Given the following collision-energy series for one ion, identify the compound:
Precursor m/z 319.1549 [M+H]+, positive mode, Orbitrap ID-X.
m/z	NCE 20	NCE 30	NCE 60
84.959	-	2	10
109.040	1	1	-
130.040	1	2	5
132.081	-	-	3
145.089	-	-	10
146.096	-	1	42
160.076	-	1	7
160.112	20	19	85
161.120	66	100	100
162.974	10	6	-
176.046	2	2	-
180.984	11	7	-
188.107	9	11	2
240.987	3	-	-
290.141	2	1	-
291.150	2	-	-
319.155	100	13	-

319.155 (C19H19N4O+) is most intense at low collision energy but is overtaken by 161.120 (C11H15N+) at high collision energy.
{"fragments": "188.107 C12H14NO+, 161.120 C11H15N+, 160.112 C11H14N+, 146.096 C10H12N+, 145.089 C10H11N+", "formula": "C19H18N4O", "smiles": "Cc1cc(C)c2c(c1)CCCN2C(=O)c1nnc2ccccc2n1"}
